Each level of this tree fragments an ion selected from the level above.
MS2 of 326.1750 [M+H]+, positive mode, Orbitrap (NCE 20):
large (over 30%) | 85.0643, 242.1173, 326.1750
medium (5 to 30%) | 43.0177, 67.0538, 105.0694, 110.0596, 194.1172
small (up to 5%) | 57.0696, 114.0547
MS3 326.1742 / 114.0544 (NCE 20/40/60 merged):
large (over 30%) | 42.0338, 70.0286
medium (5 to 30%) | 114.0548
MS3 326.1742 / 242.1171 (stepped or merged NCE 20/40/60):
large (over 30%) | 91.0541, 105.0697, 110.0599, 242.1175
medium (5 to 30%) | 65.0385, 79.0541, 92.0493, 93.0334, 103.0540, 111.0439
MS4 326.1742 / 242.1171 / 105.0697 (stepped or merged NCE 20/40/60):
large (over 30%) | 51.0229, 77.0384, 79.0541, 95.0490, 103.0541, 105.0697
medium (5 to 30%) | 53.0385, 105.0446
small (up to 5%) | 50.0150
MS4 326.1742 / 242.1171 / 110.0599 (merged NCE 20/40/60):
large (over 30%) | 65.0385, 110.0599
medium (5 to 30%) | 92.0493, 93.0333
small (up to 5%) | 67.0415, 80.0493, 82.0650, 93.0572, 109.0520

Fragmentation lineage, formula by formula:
C20H24NO3+, minus C5H8O gives C15H16NO2+, minus C7H7NO2 gives C8H9+
C20H24NO3+, minus C5H8O gives C15H16NO2+, minus C9H8O gives C6H8NO+
formula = C20H23NO3
smiles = O=C(CCc1ccccc1)Nc1ccc(OCC2CCCO2)cc1
name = N-[4-(oxolan-2-ylmethoxy)phenyl]-3-phenylpropanamide
